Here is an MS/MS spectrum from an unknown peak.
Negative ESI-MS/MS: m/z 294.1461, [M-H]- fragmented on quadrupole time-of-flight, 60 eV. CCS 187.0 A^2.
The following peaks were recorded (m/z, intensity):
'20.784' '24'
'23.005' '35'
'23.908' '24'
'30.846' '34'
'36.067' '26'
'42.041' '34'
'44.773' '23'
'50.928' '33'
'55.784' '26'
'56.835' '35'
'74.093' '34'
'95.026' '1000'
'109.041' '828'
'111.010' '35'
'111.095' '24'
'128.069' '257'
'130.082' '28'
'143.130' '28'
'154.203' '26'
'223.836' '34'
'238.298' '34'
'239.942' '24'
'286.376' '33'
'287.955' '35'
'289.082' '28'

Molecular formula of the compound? C14H21N3O4. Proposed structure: CC(C)c1noc(CCC(=O)N2CCCC(C(=O)O)C2)n1.
